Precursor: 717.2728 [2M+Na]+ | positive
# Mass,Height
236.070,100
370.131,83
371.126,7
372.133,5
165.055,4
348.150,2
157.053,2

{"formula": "C16H21N5O2S", "groups": "amide; thioether; benzene ring; morpholine", "smiles": "CCn1c(SCc2ccc(C(N)=O)cc2)nnc1N1CCOCC1", "instrument": "Bruker timsTOF Pro 2", "collision_energy": "60 eV", "ccs": "254.1"}
